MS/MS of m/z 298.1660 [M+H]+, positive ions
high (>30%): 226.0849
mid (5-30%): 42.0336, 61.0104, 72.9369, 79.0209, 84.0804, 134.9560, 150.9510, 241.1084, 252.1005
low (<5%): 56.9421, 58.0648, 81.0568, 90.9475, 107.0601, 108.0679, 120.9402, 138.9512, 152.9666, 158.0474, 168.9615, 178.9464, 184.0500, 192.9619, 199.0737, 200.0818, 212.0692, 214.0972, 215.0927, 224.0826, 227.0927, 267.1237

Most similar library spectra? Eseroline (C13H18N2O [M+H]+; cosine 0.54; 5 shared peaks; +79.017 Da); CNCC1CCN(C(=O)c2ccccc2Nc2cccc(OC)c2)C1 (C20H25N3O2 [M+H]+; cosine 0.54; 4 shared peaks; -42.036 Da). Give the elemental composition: C16H19N5O. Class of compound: Organonitrogen compounds / Amines. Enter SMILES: CN1CCN(c2cc3c(nn2)Oc2ccccc2N3C)CC1. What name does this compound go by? Pipofezine. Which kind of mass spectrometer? Orbitrap ID-X. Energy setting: NCE 60.
